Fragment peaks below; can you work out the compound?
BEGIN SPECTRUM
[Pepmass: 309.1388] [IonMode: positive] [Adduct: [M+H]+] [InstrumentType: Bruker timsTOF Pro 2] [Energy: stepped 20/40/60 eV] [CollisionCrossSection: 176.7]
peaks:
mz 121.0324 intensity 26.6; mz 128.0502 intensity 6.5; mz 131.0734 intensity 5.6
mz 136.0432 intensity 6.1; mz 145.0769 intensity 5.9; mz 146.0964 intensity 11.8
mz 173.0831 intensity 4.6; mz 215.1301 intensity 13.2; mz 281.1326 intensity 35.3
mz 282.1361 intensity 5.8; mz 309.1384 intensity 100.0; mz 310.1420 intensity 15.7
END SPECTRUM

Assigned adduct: [M+H]+. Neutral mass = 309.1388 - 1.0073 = 308.1315 Da.
Formula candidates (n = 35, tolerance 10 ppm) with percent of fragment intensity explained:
C12H14F2N8 +1.9 ppm, 84%
C14H20N4O2S +2.7 ppm, 84%
C19H17FN2O -3.1 ppm, 84%
C16H18F2N2O2 -6.9 ppm, 84%
C14H17FN4O3 +9.9 ppm, 84%
Explained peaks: C14H20N4O2S ties C12H14F2N8. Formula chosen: C14H20N4O2S (+2.7 ppm, RDBE 7).
So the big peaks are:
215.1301 C12H15N4+, loss of C2H6O2S
173.0831 C9H9N4+, loss of C5H12O2S
121.0324 C4H9O2S+, loss of C10H12N4
Each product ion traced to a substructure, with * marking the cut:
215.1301 *CCn1nnc(-c2ccc(C(C)C)cc2)n1
121.0324 *CCS(=O)(=O)CC
Record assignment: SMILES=CCS(=O)(=O)CCn1nnc(-c2ccc(C(C)C)cc2)n1; formula=C14H20N4O2S
